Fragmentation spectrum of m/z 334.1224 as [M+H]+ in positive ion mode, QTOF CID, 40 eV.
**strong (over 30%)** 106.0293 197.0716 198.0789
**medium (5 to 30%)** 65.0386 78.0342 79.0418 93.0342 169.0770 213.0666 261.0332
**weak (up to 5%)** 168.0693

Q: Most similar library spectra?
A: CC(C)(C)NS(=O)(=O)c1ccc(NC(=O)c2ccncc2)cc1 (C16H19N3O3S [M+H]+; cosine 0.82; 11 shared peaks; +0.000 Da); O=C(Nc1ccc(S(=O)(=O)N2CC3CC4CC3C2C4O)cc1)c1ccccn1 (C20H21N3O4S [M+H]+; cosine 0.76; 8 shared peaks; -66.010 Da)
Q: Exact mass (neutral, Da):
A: 333.1147
Q: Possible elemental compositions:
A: C16H16F5NO (-0.2 ppm), C16H19N3O3S (+1.2 ppm), C13H21Cl2N5O (+8.4 ppm), C12H15N9OS (+9.3 ppm), C9H20FN3O9 (-9.7 ppm); 66 CHNOPSFCl formulas within 10 ppm
Q: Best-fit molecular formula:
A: C16H19N3O3S
Q: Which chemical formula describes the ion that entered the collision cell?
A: C16H20N3O3S+
Q: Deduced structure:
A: O=S(=O)(c1ccc(NC(=O)c2ccncc2)cc1)N(C)C(C)C
Q: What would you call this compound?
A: N-{4-[methyl(propan-2-yl)sulfamoyl]phenyl}pyridine-4-carboxamide
